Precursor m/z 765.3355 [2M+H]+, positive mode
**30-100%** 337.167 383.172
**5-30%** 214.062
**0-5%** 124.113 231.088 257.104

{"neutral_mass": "382.1641", "formula": "C20H22N4O4", "name": "1-(5-carbamoyl-1-phenyl-1H-pyrazole-3-carbonyl)-octahydro-1H-indole-2-carboxylic acid", "smiles": "NC(=O)c1cc(C(=O)N2C(C(=O)O)CC3CCCCC32)nn1-c1ccccc1", "instrument": "Bruker timsTOF Pro 2", "collision_energy": "20/40/60 eV combined", "ccs": "272.6"}
